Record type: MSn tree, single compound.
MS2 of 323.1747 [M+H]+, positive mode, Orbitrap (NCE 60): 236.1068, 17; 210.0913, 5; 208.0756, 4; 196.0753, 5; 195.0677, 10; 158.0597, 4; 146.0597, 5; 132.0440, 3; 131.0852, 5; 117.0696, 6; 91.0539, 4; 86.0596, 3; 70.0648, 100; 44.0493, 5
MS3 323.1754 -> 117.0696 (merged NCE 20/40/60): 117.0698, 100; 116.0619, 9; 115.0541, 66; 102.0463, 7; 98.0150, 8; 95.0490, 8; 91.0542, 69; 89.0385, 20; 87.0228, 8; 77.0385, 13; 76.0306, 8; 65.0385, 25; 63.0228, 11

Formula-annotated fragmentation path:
C20H23N2O2+ -(C11H14N2O2)-> C9H9+
Question: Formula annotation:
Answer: C20H22N2O2
Question: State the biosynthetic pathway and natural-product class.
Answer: Alkaloids > Tryptophan alkaloids > Corynanthe type
Question: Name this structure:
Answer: Gelsemine
Question: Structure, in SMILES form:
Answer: N1(C)CC2(C=C)C3CC4OCC3C1C2C41C(=O)Nc2ccccc21
